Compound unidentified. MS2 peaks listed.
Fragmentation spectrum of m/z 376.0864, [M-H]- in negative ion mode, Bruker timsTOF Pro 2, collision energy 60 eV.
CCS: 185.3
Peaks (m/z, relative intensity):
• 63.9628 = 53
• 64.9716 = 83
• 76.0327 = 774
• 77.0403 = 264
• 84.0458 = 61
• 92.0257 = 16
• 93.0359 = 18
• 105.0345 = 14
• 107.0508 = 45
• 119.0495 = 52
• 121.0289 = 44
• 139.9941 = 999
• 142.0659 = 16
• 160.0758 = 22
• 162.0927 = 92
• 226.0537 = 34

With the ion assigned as [M-H]-, the free molecule has mass 376.0864 + 1.0073 = 377.0937.
formula_candidates=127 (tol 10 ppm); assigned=C18H19NO6S; error=+1.0 ppm; rdbe=10
Explaining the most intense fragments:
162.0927 C10H12NO-, loss of C8H6O5S
139.9941 C6H4O2S-, loss of C12H14NO4
77.0403 C6H5-, loss of C12H13NO6S
76.0327 C6H4-, loss of C12H14NO6S
64.9716 HO2S-, loss of C18H17NO4
Structural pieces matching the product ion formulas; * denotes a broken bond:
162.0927 *N1CCOCC1c1ccccc1
77.0403 *c1ccccc1
76.0327 *c1ccccc1
We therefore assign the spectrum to COc1ccc(S(=O)(=O)N2CCOCC2c2ccccc2)cc1C(=O)O, a compound of formula C18H19NO6S.
